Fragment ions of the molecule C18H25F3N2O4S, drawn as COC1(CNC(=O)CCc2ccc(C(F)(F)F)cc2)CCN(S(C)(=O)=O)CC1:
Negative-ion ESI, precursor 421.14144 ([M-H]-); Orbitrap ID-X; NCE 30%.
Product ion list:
w (≤ 5 %):
294.11038 [C16H15F3NO-], 199.03722 [C10H6F3O-], 91.98082 [CH2NO2S-]
m (5–30 %):
421.14160 [C18H24F3N2O4S-], 343.16290 [C17H22F3N2O2-], 311.13748 [C16H18F3N2O-], 221.09589 [C8H17N2O3S-], 216.06360, 189.06987 [C7H13N2O2S-], 172.04350 [C7H10NO2S-], 63.96205 [O2S-]
s (> 30 %):
389.11523 [C17H20F3N2O3S-], 93.99649 [CH4NO2S-], 78.98556 [CH3O2S-]
